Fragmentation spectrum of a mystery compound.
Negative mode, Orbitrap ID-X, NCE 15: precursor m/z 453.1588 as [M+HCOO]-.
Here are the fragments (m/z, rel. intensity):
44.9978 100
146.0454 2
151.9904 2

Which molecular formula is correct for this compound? C24H25ClN2O2. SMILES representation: CC(C)(Cc1ccc2ccccc2c1)NCC(O)COc1cccc(Cl)c1C#N.
